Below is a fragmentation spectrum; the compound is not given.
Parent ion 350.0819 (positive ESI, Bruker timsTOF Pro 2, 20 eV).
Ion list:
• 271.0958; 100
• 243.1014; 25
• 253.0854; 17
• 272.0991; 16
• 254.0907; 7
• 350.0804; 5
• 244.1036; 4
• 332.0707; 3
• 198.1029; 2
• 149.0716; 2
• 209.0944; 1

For [M+H]+ the neutral molecule weighs 350.0819 - 1.0073 = 349.0746.
formula_candidates=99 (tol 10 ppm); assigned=C15H15N3O5S; error=+4.0 ppm; rdbe=10
Fragment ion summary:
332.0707 C15H14N3O4S+, loss of water (H2O)
271.0958 C14H13N3O3+, loss of CH3O2S
Formula C15H15N3O5S - structure Cc1ccc(NS(C)(=O)=O)c(NC(=O)c2cccc(C(=O)O)n2)c1.
